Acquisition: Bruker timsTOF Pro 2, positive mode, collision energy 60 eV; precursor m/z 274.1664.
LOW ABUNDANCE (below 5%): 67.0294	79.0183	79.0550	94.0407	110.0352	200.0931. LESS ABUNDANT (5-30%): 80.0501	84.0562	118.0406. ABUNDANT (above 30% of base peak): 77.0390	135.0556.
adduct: [M+H]+
formula: C14H19N5O
groups: amide, pyrazole
name: 5-cyclopropyl-N-[1-(2-methylpropyl)-1H-pyrazol-5-yl]-1H-pyrazole-3-carboxamide
smiles: CC(C)Cn1nccc1NC(=O)c1cc(C2CC2)[nH]n1
